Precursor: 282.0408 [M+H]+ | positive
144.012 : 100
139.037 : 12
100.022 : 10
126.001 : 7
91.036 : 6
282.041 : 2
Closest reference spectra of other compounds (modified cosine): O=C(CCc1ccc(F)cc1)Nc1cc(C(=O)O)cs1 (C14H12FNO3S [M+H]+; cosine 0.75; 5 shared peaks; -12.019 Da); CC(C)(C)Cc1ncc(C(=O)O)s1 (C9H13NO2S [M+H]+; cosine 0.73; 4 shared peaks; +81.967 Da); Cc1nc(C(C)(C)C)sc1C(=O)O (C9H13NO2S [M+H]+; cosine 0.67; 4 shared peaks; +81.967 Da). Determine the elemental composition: C10H10F3NO3S. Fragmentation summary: 144.012 C5H6NO2S+, 139.037 C5H6F3O+, 126.001 C5H4NOS+, 91.036 C4H5F2+. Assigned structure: CC(CC(=O)Nc1cc(C(=O)O)cs1)C(F)(F)F. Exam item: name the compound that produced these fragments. 5-(4,4,4-trifluoro-3-methylbutanamido)thiophene-3-carboxylic acid. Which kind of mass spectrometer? Bruker timsTOF Pro 2. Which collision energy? 20 eV. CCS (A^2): 157.8.
